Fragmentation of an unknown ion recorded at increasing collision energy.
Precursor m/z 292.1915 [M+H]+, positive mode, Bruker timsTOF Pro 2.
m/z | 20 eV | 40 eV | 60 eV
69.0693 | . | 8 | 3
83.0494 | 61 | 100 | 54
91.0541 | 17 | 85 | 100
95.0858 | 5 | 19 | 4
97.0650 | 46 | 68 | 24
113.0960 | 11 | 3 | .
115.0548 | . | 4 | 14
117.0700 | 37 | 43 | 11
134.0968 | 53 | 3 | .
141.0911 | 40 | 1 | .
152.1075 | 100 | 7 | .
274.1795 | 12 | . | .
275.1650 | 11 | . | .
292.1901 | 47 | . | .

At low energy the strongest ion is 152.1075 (C9H14NO+), but at high energy 91.0541 (C7H7+) outgrows it.
Fragments	275.1650 C17H23O3+; 274.1795 C17H24NO2+; 152.1075 C9H14NO+; 141.0911 C8H13O2+; 134.0968 C9H12N+; 117.0700 C9H9+; 115.0548 C9H7+; 113.0960 C7H13O+
Formula	C17H25NO3
Smiles	CC(C(=O)NC(CO)Cc1ccccc1)C1CCOCC1
Name	N-(1-hydroxy-3-phenylpropan-2-yl)-2-(oxan-4-yl)propanamide
